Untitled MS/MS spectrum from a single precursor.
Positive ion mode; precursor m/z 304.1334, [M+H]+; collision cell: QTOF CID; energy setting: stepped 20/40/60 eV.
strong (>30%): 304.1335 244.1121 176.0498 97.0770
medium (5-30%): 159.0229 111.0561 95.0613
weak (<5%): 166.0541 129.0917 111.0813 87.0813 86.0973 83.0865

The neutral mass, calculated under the [M+H]+ assumption, is 304.1334 - 1.0073 = 303.1261 Da.
Accurate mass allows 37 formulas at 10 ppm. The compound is C12H21N3O4S (+2.8 ppm, 4 rings plus double bonds).
Peak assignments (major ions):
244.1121 C10H18N3O2S+, loss of acetic acid (C2H4O2)
176.0498 C5H10N3O2S+, loss of C7H12O2
166.0541 C5H12NO3S+, loss of C7H10N2O
159.0229 C5H7N2O2S+, loss of C7H15NO2
111.0813 C7H11O+, loss of C5H11N3O3S
97.0770 C5H9N2+, loss of C7H13NO4S
95.0613 C5H7N2+, loss of C7H15NO4S
83.0865 C6H11+, loss of C6H11N3O4S
Interpreted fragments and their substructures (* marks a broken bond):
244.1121 *C(NS(=O)(=O)c1c(C)cnn1C)C(C)(C)C
176.0498 *NS(=O)(=O)c1c(C)cnn1C
159.0229 *S(=O)(=O)c1c(C)cnn1C
111.0813 *C(=O)CC(*)C(C)(C)C
Compound: 3-(1,4-dimethyl-1H-pyrazole-5-sulfonamido)-4,4-dimethylpentanoic acid. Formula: C12H21N3O4S. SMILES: Cc1cnn(C)c1S(=O)(=O)NC(CC(=O)O)C(C)(C)C.
